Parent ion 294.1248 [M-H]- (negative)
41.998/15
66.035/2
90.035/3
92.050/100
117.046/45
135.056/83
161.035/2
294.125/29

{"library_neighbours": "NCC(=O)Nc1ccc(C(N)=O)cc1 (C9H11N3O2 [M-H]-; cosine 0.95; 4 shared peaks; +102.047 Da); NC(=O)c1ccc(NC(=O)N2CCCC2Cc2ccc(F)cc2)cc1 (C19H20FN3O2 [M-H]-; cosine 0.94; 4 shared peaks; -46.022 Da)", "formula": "C17H17N3O2", "fragments": "135.056 C7H7N2O-; 117.046 C7H5N2-; 92.050 C6H6N-; 90.035 C6H4N-; 41.998 CNO-", "smiles": "NC(=O)c1ccc(NC(=O)N2CCc3ccccc3C2)cc1", "instrument": "Orbitrap ID-X, MSn scans merged into one pseudo-MS2", "collision_energy": "NCE 20/30/40/60 merged"}
